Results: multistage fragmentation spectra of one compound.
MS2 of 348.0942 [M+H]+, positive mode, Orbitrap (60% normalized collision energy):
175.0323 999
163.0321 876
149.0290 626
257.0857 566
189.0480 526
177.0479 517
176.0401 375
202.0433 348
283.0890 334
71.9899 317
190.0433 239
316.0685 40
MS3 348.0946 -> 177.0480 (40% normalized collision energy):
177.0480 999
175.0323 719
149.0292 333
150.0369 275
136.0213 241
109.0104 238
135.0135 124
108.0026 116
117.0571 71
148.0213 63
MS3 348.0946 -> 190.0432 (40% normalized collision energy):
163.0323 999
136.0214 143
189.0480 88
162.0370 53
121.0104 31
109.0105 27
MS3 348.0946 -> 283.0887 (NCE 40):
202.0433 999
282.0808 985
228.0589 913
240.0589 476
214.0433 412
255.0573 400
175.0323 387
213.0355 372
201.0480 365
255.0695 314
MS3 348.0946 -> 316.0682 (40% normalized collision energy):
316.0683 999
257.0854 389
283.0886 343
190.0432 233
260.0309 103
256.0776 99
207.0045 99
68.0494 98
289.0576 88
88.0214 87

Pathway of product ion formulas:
C15H18N5OS2+ -(C6H9N3OS)-> C9H9N2S+
C15H18N5OS2+ -(C6H10N2OS)-> C9H8N3S+
C15H18N5OS2+ -(CH4O)-> C14H14N5S2+
Formula: C15H17N5OS2
Smiles: COCc1nsc(N2CCN(c3nc4ccccc4s3)CC2)n1
